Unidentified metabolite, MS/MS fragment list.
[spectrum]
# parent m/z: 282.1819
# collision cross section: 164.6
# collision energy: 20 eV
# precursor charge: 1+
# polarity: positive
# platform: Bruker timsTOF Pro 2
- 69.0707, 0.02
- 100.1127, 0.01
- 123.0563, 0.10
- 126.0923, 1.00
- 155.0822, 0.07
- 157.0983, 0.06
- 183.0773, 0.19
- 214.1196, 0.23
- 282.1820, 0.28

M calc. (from [M+H]+): 282.1819 - 1.0073 = 281.1746 Da
We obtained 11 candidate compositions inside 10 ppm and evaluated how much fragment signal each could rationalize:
C14H23N3O3 +2.4 ppm, 100%
C8H24N7O2P +6.1 ppm, 90%
C12H20FN7 -6.4 ppm, 68%
The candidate C14H23N3O3 wins on explained fragment intensity; error +2.4 ppm, RDBE 5.
Going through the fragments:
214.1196 C9H16N3O3+, loss of C5H8
183.0773 C8H11N2O3+, loss of C6H13N
157.0983 C7H13N2O2+, loss of C7H11NO
155.0822 C7H11N2O2+, loss of C7H13NO
126.0923 C7H12NO+, loss of C7H12N2O2
123.0563 C6H7N2O+, loss of C8H17NO2
Substructures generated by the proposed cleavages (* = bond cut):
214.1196 *N(C)C(=O)N1CCC2OCC(=O)NC2C1
183.0773 *C(=O)N1CCC2OCC(=O)NC2C1
157.0983 *N1CCC2OCC(=O)NC2C1
155.0822 *N1CCC2OCC(=O)NC2C1
Output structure N1(C(=O)N(C)C2CCCC2)CCC2OCC(=O)NC2C1, formula C14H23N3O3.
